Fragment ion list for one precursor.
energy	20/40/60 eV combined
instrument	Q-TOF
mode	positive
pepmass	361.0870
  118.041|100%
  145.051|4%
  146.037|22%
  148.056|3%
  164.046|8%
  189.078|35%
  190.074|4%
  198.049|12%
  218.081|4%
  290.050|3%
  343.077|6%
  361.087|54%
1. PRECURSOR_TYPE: [M+H]+
2. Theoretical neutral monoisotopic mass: 360.0789
3. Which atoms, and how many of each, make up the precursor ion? C17H15ClFN4O2+
4. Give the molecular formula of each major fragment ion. 343.077 C17H13ClFN4O+; 198.049 C10H10ClFN+; 145.051 C7H5N4+
5. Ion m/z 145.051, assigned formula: C7H5N4+
6. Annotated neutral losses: H2O (water) to 343.077
7. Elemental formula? C17H14ClFN4O2
8. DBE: 12
9. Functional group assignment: amide, benzene ring, pyridine, morpholine, imidazole, aryl fluoride, aryl chloride
10. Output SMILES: O=C(c1ccc2nc[nH]c2n1)N1CCOC(c2ccc(F)cc2Cl)C1
